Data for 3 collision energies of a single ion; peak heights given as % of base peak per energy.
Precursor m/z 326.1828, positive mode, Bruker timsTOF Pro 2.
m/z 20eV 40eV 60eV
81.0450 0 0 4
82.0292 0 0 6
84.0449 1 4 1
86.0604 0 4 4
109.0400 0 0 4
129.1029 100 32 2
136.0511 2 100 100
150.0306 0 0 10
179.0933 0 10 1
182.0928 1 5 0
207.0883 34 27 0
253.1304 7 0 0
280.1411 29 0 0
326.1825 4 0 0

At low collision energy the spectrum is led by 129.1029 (C6H13N2O+); at high energy, 136.0511 (C6H6N3O+) takes over.
- Name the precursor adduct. [M+H]+
- what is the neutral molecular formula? C14H23N5O4
- Which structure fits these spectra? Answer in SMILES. CCOC(=O)c1cnn(C)c1NC(=O)CN(C)CC(=O)N(C)C
- Library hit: ethyl 5-(2-{[(dimethylcarbamoyl)methyl](methyl)amino}acetamido)-1-methyl-1H-pyrazole-4-carboxylate
